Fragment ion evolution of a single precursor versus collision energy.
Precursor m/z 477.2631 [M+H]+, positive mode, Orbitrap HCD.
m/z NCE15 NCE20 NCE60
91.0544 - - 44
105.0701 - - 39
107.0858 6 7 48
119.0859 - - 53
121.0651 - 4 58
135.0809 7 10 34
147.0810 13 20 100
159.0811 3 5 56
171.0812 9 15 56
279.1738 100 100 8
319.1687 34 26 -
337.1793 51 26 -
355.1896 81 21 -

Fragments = 355.1896 C22H27O4+; 337.1793 C22H25O3+; 319.1687 C22H23O2+; 147.0810 C10H11O+; 135.0809 C9H11O+; 121.0651 C8H9O+; 119.0859 C9H11+; 107.0858 C8H11+
Formula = C27H37FO6
Smiles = CCCCC(=O)OC1(C(=O)CO)C(C)CC2C3CCC4=CC(=O)C=CC4(C)C3(F)C(O)CC21C
Name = Betamethasone valerate
